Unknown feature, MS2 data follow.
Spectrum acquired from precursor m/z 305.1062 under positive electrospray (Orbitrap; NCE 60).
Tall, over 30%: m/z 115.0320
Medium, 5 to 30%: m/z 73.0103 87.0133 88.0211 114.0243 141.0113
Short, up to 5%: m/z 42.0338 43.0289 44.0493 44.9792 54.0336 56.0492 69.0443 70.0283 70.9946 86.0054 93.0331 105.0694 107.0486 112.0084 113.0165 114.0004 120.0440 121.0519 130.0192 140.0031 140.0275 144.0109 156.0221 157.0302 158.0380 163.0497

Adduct [M+H]+ -> M = 305.1062 - 1.0073 = 304.0989 Da
Considering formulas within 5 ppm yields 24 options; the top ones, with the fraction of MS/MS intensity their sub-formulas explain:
C11H20ClF3N2S +0.5 ppm, 83%
C9H17ClN8S +1.3 ppm, 93%
C14H16N4O2S -1.6 ppm, 100%
C9H16F4N4OS +2.7 ppm, 91%
C9H19F3N4S2 -4.6 ppm, 83%
Unlike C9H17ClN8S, C14H16N4O2S can explain m/z 120.0440, namely as C7H6NO+.
Scoring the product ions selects C14H16N4O2S (mass error -1.6 ppm, RDBE 9).
So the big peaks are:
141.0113 C5H5N2OS+, loss of C9H12N2O
115.0320 C4H7N2S+, loss of C10H10N2O2
114.0243 C4H6N2S+, loss of C10H11N2O2
113.0165 C4H5N2S+, loss of C10H12N2O2
Formula C14H16N4O2S - structure CCOc1ccccc1C=NNC(=O)c1sc(N)nc1C.
